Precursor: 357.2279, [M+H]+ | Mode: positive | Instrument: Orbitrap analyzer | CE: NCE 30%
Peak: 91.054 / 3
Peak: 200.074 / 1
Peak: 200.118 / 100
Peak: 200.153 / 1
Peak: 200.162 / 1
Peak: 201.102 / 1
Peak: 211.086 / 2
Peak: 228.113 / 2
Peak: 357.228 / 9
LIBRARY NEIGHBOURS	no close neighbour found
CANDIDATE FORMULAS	C20H28N4O2 (-1.7 ppm), C13H28N10S (-3.6 ppm), C13H33FN6S2 (+4.0 ppm), C13H33N4O5P (+5.0 ppm); 20 CHNOPSFCl formulas within 5 ppm
FORMULA	C20H28N4O2
FRAGMENTS	200.118 C12H14N3+, 91.054 C7H7+
SMILES	CC(NC(=O)C(N)Cc1cn(Cc2ccccc2)cn1)C1CCOCC1
